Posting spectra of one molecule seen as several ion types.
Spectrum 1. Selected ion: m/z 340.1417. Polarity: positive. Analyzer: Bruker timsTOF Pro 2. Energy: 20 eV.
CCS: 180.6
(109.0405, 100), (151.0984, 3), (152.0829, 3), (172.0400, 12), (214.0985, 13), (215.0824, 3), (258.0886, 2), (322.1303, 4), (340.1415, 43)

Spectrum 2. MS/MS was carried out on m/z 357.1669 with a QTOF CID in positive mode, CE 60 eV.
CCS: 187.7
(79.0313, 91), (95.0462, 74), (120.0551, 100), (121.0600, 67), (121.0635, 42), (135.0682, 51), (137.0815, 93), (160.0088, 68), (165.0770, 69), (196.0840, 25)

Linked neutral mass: 339.1344 from 340.1417 as [M+H]+; 339.1331 from 357.1669 as [M+NH4]+
FORMULA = C17H17N5O3
FRAGMENTS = from the [M+H]+ precursor, 322.1303 C17H16N5O2+, 214.0985 C12H12N3O+, 172.0400 C10H6NO2+, 152.0829 C7H10N3O+, 109.0405 C5H5N2O+
SMILES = N1CCN(C(=O)c2cnn(C)c2)C(Cc2nc3ccccc3o2)C1=O
NAME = 3-[(1,3-benzoxazol-2-yl)methyl]-4-(1-methyl-1H-pyrazole-4-carbonyl)piperazin-2-one
